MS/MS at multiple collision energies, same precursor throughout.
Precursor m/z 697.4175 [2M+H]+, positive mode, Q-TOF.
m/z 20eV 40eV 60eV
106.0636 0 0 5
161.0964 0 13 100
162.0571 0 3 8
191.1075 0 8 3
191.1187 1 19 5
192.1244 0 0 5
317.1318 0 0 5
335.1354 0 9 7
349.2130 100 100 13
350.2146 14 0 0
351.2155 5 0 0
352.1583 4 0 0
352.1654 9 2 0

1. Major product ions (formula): 349.2130 C19H29N2O4+
2. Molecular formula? C19H28N2O4
3. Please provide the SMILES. CN(CC(=O)O)CC1CN(C(=O)c2ccccc2C(C)(C)C)CCO1
